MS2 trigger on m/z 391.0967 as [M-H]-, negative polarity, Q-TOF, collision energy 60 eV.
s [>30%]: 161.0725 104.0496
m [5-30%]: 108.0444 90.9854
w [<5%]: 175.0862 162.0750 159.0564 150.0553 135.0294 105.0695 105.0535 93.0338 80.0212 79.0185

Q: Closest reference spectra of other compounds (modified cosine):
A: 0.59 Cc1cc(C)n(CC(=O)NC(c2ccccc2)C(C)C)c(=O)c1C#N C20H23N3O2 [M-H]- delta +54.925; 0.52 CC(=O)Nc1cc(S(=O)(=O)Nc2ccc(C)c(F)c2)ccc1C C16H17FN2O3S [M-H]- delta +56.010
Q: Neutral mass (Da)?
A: 392.1042
Q: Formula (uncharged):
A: C18H20N2O6S
Q: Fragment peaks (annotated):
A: 161.0725 C9H9N2O-; 108.0444 C6H6NO-; 104.0496 C7H6N-
Q: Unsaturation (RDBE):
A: 10
Q: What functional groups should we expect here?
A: carboxylic acid, amide, aniline nitrogen, sulfonamide, benzene ring, furan
Q: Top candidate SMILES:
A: c1(N2CCCS2(=O)=O)ccc(C(=O)N(C)Cc2cc(C(=O)O)c(C)o2)cc1
